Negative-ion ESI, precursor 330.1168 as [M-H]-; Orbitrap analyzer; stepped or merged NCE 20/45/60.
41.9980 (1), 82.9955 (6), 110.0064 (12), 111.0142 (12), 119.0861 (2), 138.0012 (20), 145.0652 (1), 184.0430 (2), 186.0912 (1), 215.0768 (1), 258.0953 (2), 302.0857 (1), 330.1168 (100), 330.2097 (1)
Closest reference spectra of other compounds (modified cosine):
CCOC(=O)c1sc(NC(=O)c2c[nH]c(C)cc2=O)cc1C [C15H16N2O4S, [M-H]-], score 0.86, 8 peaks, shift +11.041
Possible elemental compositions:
C16H23F2NS2 (+0.2 ppm), C18H21NO3S (-0.4 ppm), C11H21N7OS2 (-2.5 ppm), C11H24ClFN3O3P (+3.9 ppm); 27 CHNOPSFCl formulas within 5 ppm
Which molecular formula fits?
C18H21NO3S
Compute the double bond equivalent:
9
Inferred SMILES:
CCOC(=O)c1sc(NC(=O)Cc2ccc(C)c(C)c2)cc1C
